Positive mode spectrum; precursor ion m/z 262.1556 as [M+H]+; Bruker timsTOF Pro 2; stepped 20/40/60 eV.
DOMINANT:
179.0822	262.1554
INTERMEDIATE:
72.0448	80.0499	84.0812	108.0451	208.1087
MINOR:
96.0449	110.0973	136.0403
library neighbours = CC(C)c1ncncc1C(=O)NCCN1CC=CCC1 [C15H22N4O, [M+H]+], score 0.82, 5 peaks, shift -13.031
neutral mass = 261.1477
candidate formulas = C14H19N3O2 (+2.3 ppm), C12H24NO3P (-4.0 ppm), C13H24ClNO2 (-4.7 ppm); 8 CHNOPSFCl formulas within 10 ppm
formula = C14H19N3O2
precursor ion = C14H20N3O2+
rdbe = 7
smiles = O=C(NCCN1CC=CCC1)c1cc(C2CC2)no1
